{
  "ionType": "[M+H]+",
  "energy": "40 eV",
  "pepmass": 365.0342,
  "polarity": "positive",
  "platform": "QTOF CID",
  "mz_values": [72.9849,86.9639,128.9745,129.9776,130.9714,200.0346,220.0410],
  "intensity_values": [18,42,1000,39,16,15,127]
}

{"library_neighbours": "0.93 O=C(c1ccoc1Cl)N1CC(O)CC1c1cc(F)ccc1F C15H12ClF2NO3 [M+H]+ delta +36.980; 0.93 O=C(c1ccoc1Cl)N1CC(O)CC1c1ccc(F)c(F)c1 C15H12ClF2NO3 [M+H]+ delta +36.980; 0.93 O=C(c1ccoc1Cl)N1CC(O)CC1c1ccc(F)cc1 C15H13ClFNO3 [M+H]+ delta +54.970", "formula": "C14H12ClF3N2O2S", "groups": "amide, piperidine, furan, thiazole, trifluoromethyl, aryl chloride", "smiles": "FC(F)(F)c1csc(C2CCCN(C(=O)c3ccoc3Cl)C2)n1"}
